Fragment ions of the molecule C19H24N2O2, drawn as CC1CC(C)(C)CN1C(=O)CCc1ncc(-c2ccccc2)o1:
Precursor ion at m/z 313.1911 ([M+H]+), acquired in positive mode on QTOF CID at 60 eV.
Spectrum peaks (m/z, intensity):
strong (>30%): 103.0547
medium (5-30%): 77.0394 105.0341 117.0707 158.0611
weak (<5%): 115.0550
